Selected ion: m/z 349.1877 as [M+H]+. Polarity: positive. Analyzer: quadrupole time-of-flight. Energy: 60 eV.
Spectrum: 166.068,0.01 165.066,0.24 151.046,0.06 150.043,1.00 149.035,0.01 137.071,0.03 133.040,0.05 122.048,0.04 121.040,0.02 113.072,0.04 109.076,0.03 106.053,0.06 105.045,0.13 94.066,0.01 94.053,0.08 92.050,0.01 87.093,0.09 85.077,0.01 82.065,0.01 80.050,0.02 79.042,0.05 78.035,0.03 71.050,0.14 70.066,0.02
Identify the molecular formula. C17H24N4O4. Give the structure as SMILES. COc1ncc(C)cc1NC(=O)N1CCN(C(=O)C2CCCO2)CC1. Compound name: N-(2-methoxy-5-methylpyridin-3-yl)-4-(oxolane-2-carbonyl)piperazine-1-carboxamide.
